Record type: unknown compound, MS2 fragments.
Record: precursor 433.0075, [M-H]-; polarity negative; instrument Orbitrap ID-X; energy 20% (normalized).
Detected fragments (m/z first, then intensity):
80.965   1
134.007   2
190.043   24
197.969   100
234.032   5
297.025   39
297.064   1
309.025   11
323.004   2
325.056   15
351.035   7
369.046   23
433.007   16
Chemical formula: C19H15ClN2O4S2
What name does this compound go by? Lanifibranor
Enter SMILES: O=C(O)CCCc1cc2cc(Cl)ccc2n1S(=O)(=O)c1ccc2ncsc2c1
